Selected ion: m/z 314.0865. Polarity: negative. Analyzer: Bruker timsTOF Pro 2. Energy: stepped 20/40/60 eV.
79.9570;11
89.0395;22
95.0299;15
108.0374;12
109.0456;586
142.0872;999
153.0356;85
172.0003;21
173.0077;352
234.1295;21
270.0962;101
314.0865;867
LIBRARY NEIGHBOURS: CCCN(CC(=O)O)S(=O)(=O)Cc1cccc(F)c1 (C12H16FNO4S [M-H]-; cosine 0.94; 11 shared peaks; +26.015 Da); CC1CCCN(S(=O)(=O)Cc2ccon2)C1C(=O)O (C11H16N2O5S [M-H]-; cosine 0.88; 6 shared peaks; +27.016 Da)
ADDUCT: [M-H]-
NEUTRAL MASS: 315.0941
FORMULA: C14H18FNO4S
FRAGMENTS: 270.0962 C13H17FNO2S-, 173.0077 C7H6FO2S-, 142.0872 C7H12NO2-, 109.0456 C7H6F-
NEUTRAL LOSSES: CO2 (carbon dioxide) to 270.0962
SMILES: CC1CCCN(S(=O)(=O)Cc2cccc(F)c2)C1C(=O)O
